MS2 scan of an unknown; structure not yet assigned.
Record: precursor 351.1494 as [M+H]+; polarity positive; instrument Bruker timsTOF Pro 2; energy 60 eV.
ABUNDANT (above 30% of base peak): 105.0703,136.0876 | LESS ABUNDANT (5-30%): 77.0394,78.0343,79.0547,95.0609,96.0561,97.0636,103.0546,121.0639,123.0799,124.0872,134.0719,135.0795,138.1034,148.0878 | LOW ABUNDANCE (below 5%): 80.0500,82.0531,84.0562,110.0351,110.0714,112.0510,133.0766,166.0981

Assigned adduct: [M+H]+. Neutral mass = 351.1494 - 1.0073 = 350.1421 Da.
Mass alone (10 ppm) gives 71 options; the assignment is C16H22N4O3S, error +2.5 ppm, RDBE 8.
Diagnostic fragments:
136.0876 C7H10N3+, loss of C9H13NO3S
105.0703 C8H9+, loss of C8H14N4O3S
103.0546 C8H7+, loss of C8H16N4O3S
78.0343 C5H4N+, loss of C11H19N3O3S
77.0394 C6H5+, loss of C10H18N4O3S; phenyl
Identification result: 3,4-dimethyl-N-{[(2S,3S)-2-(5-methyl-4H-1,2,4-triazol-3-yl)oxolan-3-yl]methyl}benzene-1-sulfonamide (C16H22N4O3S) with SMILES Cc1nnc(C2OCCC2CNS(=O)(=O)c2ccc(C)c(C)c2)[nH]1.
